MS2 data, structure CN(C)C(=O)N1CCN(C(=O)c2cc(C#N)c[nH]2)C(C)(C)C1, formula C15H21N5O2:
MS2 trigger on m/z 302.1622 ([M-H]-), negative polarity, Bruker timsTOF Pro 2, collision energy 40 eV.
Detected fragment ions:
90.022	11
91.030	100
104.038	10
116.026	11
118.018	6
160.052	58
188.083	8
302.162	6
Collision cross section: 177.4
